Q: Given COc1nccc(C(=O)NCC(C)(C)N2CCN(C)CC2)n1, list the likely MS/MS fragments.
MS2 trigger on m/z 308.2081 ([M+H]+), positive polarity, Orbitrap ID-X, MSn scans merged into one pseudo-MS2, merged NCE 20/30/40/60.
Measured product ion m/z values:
m=44.0495;h=11 = C2H6N+ / m=54.0338;h=6 = C3H4N+ / m=55.0542;h=36 = C4H7+ / m=58.0650;h=38 = C3H8N+ / m=66.0338;h=7 = C4H4N+ / m=81.0446;h=7 = C4H5N2+ / m=82.0287;h=9 / m=95.0239;h=5 = C4H3N2O+ / m=101.1072;h=84 = C5H13N2+ / m=106.0650;h=9 = C7H8N+ / m=109.0395;h=40 = C5H5N2O+ / m=136.0505;h=14 = C6H6N3O+ / m=180.1132;h=5 = C9H14N3O+ / m=190.0975;h=90 = C10H12N3O+ / m=208.1081;h=100 = C10H14N3O2+ / m=308.2082;h=78 = C15H26N5O2+
